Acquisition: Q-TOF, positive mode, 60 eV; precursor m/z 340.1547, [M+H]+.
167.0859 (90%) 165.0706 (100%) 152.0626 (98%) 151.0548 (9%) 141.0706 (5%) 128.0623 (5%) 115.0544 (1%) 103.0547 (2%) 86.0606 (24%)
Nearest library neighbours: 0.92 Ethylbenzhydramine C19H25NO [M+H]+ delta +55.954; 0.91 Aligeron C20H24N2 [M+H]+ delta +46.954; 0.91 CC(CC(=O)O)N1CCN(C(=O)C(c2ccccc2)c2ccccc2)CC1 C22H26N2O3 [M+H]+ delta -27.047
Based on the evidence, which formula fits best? C20H21NO4
Q: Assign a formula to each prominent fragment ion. 167.0859 C13H11+; 165.0706 C13H9+; 86.0606 C4H8NO+
Predicted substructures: carboxylic acid, amide, benzene ring, morpholine
Give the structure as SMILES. O=C(O)C1COCCN1C(=O)CC(c1ccccc1)c1ccccc1
